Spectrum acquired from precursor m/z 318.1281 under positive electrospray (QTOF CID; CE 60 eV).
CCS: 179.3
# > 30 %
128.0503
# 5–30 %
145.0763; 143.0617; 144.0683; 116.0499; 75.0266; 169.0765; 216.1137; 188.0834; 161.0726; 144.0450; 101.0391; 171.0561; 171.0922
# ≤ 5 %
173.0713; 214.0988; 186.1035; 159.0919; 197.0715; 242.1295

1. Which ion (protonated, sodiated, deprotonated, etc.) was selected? [M+H]+
2. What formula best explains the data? C16H19N3O2S
3. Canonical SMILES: CCNC(=O)c1cc(NC(=O)C(C)SC)nc2ccccc12
